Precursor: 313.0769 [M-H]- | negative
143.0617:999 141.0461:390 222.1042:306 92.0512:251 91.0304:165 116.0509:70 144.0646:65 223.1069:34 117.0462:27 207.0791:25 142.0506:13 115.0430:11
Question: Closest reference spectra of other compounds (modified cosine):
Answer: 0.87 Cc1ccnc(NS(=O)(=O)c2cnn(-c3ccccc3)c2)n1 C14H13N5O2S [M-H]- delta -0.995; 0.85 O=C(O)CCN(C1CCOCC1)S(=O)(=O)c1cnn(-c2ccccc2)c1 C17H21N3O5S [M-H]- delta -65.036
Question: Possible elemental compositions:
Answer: C15H11F5N2 (-0.2 ppm), C15H14N4O2S (+1.4 ppm), C14H19ClN2O2S (-4.5 ppm), C10H20FN2O4PS (-7.5 ppm), C12H24ClO3PS (-9.7 ppm); 65 CHNOPSFCl formulas within 10 ppm
Question: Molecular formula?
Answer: C15H14N4O2S
Question: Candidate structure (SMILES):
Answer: Cc1cccc(NS(=O)(=O)c2cnn(-c3ccccc3)c2)n1
Question: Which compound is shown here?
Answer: N-(6-methylpyridin-2-yl)-1-phenyl-1H-pyrazole-4-sulfonamide
Question: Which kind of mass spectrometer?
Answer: Bruker timsTOF Pro 2
Question: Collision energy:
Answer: 40 eV
Question: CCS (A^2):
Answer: 174.9
